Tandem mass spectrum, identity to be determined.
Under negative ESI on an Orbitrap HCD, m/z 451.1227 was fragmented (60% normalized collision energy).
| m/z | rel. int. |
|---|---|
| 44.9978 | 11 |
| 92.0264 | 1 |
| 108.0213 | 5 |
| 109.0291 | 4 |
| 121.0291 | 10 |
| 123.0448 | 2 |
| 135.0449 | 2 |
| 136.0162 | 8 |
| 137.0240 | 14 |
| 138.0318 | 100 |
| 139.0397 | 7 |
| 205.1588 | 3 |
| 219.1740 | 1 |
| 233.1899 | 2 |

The [M+HCOO]- assignment implies a neutral mass of 451.1227 - 44.9982 = 406.1245 Da.
The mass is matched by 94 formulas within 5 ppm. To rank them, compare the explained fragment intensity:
C16H24ClFN4O3S +0.8 ppm, 100%
C15H24FN4O4PS +1.2 ppm, 100%
C12H25F2N4O5PS -1.6 ppm, 100%
C20H22O9 -4.6 ppm, 98%
Parsimony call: C20H22O9 (-4.6 ppm, RDBE 10) beats C16H24ClFN4O3S, which covers the fragments equally but needs more heteroatom kinds.
Going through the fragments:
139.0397 C7H7O3-, loss of C14H16O8
138.0318 C7H6O3-, loss of C14H17O8
137.0240 C7H5O3-, loss of C14H18O8
136.0162 C7H4O3-, loss of C14H19O8
121.0291 C7H5O2-, loss of C14H18O9
108.0213 C6H4O2-, loss of C15H19O9
44.9978 CHO2-, loss of C20H22O9
Result: Nigracin | C20H22O9 | O=C(OCC1OC(Oc2ccc(O)cc2CO)C(O)C(O)C1O)c1ccccc1
Ontology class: Organic oxygen compounds > Organooxygen compounds > Carbohydrates and carbohydrate conjugates
Natural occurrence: Itoa orientalis
